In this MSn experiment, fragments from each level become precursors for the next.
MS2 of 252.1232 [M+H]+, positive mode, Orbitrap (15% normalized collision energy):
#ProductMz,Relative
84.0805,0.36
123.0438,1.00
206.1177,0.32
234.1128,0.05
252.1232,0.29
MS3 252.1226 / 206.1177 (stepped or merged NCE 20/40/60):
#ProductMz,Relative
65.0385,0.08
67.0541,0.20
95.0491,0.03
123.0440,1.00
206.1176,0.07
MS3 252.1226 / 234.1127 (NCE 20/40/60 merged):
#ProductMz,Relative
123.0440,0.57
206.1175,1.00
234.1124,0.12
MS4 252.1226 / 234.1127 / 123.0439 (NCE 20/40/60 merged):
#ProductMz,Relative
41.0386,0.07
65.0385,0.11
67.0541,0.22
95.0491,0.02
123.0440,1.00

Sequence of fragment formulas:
C13H18NO4+, minus CH2O2 gives C12H16NO2+
C13H18NO4+, minus H2O gives C13H16NO3+, minus C6H9NO gives C7H7O2+
1. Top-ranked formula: C13H17NO4
2. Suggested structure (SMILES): Cc1cc(C)c(C(=O)N2CCCCC2C(=O)O)o1
